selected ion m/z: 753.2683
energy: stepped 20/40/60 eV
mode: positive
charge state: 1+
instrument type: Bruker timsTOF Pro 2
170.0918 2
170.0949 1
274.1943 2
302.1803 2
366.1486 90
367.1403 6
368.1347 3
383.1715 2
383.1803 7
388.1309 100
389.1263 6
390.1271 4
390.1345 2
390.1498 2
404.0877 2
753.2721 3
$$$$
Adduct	[2M+Na]+
Formula	C17H23N3O4S
Smiles	CC(C)(C)c1ccccc1S(=O)(=O)N1CCN2C(=O)C(=O)NCC2C1
